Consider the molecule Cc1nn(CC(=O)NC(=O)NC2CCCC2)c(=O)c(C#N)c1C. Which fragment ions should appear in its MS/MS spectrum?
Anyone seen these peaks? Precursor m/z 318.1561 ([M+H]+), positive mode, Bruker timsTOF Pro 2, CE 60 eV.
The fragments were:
{"mzs": [80.050, 95.061, 106.053, 107.061, 134.048, 134.072, 135.055, 162.067],
 "intensities": [531, 300, 537, 766, 643, 705, 1000, 994],
 "ion": ["C5H6N+", "C5H7N2+", "C6H6N2+", "C6H7N2+", "", "C7H8N3+", "C7H7N2O+", "C8H8N3O+"]}
